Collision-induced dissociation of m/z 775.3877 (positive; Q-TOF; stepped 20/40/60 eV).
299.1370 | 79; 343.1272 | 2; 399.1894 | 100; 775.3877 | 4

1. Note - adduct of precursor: [2M+Na]+
2. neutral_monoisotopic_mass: 376.1998
3. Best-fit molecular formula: C20H28N2O5
4. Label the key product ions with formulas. 399.1894 C20H28N2NaO5+; 299.1370 C15H20N2NaO3+
5. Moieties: amide, carbamate, benzene ring, pyrrolidine
6. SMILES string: CC(C)(C)OC(=O)NCCC(=O)N1CCCC1c1ccc2c(c1)OCCO2
7. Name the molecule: tert-butyl N-{3-[2-(2,3-dihydro-1,4-benzodioxin-6-yl)pyrrolidin-1-yl]-3-oxopropyl}carbamate
